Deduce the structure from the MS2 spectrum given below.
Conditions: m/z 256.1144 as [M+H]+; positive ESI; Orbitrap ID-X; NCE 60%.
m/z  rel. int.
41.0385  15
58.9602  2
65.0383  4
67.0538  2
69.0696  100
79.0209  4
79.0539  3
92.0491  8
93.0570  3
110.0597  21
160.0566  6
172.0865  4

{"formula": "C13H15F2NO2", "smiles": "O=C(Nc1ccc(OC(F)F)cc1)C1CCCC1"}
